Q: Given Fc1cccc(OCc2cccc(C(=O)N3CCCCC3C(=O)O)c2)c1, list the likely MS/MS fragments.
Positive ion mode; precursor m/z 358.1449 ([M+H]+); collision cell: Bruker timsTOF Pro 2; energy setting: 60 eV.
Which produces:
<pre>
90.0467: 1000 [C7H6+]
118.0419: 369
89.0390: 303 [C7H5+]
152.0611: 33 [C12H8+]
84.0804: 26 [C5H10N+]
153.0699: 21 [C12H9+]
</pre>
